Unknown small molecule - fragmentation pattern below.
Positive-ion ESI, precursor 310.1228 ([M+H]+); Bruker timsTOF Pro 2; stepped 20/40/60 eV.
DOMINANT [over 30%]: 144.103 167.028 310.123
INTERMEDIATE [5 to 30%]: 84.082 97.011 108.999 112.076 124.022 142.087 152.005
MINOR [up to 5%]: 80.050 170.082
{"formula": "C14H19N3O3S", "smiles": "N1(C(=O)Nc2ccc(SC)cn2)CCCC(C(=O)OC)C1", "name": "methyl 1-{[5-(methylsulfanyl)pyridin-2-yl]carbamoyl}piperidine-3-carboxylate"}
